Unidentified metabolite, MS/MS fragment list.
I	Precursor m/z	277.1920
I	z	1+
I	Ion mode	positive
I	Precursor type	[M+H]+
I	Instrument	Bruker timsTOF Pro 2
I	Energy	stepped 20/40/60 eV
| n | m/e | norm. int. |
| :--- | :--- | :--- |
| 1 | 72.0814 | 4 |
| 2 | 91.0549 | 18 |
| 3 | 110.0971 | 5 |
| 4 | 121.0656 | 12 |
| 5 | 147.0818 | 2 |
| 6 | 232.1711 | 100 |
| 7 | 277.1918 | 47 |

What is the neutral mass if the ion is [M+H]+? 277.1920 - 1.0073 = 276.1847 Da.
Entry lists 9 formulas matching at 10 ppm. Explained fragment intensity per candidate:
C9H24N8S +0.9 ppm, 6%
C16H24N2O2 +3.4 ppm, 99%
C11H25ClN6 +6.5 ppm, 8%
C11H22F2N6 -9.7 ppm, 6%
Assigning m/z 232.1711 as C15H22NO+ works for C16H24N2O2; the same peak has no subformula in C11H25ClN6.
Selected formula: C16H24N2O2 (error +3.4 ppm, RDBE 6).
Formulas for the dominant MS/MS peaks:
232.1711 C15H22NO+, loss of formamide (or NH3 + CO) (CH3NO)
121.0656 C8H9O+, loss of C8H16N2O
110.0971 C7H12N+, loss of C9H13NO2
91.0549 C7H7+, loss of C9H18N2O2; benzyl/tropylium
72.0814 C4H10N+, loss of C12H15NO2
Formula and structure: C16H24N2O2; COc1ccccc1CC1CCCN(C(C)C(N)=O)C1
